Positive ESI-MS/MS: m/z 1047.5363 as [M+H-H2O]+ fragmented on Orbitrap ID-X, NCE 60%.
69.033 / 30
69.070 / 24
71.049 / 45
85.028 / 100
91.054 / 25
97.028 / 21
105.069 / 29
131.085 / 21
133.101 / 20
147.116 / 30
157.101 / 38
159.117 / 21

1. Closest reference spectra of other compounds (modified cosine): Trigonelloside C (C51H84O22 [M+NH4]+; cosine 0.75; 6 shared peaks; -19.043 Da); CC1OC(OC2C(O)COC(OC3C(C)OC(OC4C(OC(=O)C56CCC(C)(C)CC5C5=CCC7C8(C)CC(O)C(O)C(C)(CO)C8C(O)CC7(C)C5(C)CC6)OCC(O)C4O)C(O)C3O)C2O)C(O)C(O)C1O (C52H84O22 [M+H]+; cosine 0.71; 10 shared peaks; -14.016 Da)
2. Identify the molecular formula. C51H84O23
3. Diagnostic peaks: 69.070 = prenyl cation
4. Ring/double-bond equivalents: 10
5. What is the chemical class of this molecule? Steroidal glycosides
6. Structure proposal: CC(CCC1(O)OC2CC3C4CC=C5CC(OC6OC(CO)C(OC7OC(CO)C(O)C(O)C7O)C(O)C6OC6OC(C)C(O)C(O)C6O)CCC5(C)C4CCC3(C)C2C1C)COC1OC(CO)C(O)C(O)C1O
7. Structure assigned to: Protodeltonin
8. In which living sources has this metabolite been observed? Balanites aegyptiaca, Trigonella foenum-graecum, among others
